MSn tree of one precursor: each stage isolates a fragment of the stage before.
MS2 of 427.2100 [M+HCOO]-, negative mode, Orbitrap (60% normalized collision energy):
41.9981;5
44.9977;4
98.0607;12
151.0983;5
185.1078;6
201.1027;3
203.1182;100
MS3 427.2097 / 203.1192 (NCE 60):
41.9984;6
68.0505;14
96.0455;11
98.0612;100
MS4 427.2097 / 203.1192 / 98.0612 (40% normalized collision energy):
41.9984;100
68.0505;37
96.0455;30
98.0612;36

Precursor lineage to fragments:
C21H27N6O4-, minus C9H12N4O3 gives C12H15N2O-, minus C7H7N gives C5H8NO-
1. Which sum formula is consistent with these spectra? C20H26N6O2
2. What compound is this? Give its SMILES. Cc1nnc2n1CC(NC(=O)Nc1cccc(CN3CCCCC3=O)c1)CC2
